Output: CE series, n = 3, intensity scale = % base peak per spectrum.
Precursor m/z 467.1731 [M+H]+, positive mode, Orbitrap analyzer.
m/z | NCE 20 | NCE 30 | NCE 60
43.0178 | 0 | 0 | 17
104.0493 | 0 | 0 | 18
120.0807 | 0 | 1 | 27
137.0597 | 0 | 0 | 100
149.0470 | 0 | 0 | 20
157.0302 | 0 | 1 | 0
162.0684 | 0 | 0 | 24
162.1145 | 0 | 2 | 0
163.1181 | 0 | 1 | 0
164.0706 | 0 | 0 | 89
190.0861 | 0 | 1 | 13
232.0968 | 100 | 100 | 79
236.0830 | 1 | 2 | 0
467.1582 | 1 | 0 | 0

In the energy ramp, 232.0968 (C13H14NO3+) starts as the base peak and 137.0597 (C8H9O2+) ends as it.
Question: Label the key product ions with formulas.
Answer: 232.0968 C13H14NO3+; 190.0861 C11H12NO2+; 137.0597 C8H9O2+; 43.0178 C2H3O+
Question: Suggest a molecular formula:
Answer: C24H23FN4O5
Question: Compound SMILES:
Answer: COc1cccc(-c2nc(COC(=O)c3nnn(-c4ccc(C)c(F)c4)c3C)c(C)o2)c1OC
